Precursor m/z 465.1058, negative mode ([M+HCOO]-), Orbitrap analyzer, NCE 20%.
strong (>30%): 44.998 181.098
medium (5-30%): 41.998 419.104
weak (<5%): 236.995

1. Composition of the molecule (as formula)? C21H22ClFN2O2S
2. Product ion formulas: 181.098 C9H13N2O2-, 41.998 CNO-
3. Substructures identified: amide, benzene ring, aryl fluoride, aryl chloride
4. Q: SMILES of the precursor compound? CC(=O)NC1CCC(NC(=O)c2c(F)cccc2Sc2ccc(Cl)cc2)CC1
